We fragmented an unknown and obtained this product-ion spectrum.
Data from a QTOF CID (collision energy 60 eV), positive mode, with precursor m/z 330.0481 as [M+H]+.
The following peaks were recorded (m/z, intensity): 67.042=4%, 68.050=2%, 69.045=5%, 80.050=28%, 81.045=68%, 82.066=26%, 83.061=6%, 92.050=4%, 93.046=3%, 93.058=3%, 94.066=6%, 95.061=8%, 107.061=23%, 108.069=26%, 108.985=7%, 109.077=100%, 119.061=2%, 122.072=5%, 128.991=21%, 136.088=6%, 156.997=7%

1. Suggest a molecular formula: C13H13ClFN3O2S
2. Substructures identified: sulfonamide; benzene ring; pyrazole; aryl fluoride; aryl chloride
3. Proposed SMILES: CC1CN(S(=O)(=O)c2cc(F)ccc2Cl)Cc2c[nH]nc21
